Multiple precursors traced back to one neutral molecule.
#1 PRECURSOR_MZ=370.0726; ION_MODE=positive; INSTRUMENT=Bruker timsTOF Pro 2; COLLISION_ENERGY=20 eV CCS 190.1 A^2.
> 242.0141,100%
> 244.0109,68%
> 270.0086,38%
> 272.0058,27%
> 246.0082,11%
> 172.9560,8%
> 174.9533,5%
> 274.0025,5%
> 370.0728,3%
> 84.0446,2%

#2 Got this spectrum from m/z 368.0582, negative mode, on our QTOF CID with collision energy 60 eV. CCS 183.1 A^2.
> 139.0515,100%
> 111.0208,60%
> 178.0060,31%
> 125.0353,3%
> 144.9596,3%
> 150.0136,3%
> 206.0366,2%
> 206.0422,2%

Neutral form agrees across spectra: 369.0653 from 370.0726 as [M+H]+, 369.0655 from 368.0582 as [M-H]-.
formula	C16H17Cl2N3O3
fragments	from the [M-H]- precursor, 178.0060 C9H5ClNO-, 139.0515 C6H7N2O2-, 125.0353 C5H5N2O2-, 111.0208 C4H3N2O2-
smiles	C(=O)(NC1CNC(=O)C1)C1CCCN1C(=O)c1cc(Cl)cc(Cl)c1
